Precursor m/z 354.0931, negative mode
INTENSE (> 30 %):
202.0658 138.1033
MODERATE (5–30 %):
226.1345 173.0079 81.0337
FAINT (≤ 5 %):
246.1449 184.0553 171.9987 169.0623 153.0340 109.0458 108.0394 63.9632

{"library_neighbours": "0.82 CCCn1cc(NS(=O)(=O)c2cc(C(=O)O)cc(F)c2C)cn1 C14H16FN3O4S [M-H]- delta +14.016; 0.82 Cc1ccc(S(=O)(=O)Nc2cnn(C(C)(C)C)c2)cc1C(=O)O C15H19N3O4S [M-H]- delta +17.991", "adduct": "[M-H]-", "neutral_mass": "355.1002", "candidate_formulas": "C15H18FN3O4S (+0.5 ppm), C18H14F5NO (+2.3 ppm), C17H20Cl2FN3 (-4.1 ppm); 92 CHNOPSFCl formulas within 10 ppm", "formula": "C15H18FN3O4S", "rdbe": "8", "smiles": "Cc1c(F)cc(C(=O)O)cc1S(=O)(=O)Nc1cnn(C(C)(C)C)c1", "name": "3-[(1-tert-butyl-1H-pyrazol-4-yl)sulfamoyl]-5-fluoro-4-methylbenzoic acid", "instrument": "Bruker timsTOF Pro 2", "collision_energy": "40 eV", "ccs": "177.0"}
